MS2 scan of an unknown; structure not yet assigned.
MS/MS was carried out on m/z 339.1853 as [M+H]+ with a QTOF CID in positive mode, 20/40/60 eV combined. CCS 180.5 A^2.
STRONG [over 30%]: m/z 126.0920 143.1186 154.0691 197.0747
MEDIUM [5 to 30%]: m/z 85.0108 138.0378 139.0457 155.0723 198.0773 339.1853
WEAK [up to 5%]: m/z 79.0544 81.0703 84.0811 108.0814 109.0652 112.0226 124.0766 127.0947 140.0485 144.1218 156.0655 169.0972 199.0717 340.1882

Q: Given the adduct [M+H]+, what is the neutral mass? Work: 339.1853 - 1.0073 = 338.1780 Da.
At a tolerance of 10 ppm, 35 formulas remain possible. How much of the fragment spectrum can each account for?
C16H26N4O2S +1.1 ppm, 87%
C13H24F2N4O4 +4.3 ppm, 63%
C9H23FN10OS +5.7 ppm, 88%
Equal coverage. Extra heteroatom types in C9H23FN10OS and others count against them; C16H26N4O2S stands (+1.1 ppm, RDBE 6).
My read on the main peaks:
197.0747 C9H13N2OS+, loss of C7H14N2O
154.0691 C8H12NS+, loss of C8H15N3O2
143.1186 C7H15N2O+, loss of C9H12N2OS
139.0457 C7H9NS+, loss of C9H18N3O2
126.0920 C7H12NO+, loss of C9H15N3OS
Structural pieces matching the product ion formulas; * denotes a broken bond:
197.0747 *C(=O)NCCc1csc(C(C)C)n1
154.0691 *CCc1csc(C(C)C)n1
143.1186 *N1CCCC(CC(N)=O)C1
139.0457 *Cc1csc(C(C)C)n1
This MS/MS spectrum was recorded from CC(C)c1nc(CCNC(=O)N2CCCC(CC(N)=O)C2)cs1, which has the formula C16H26N4O2S.
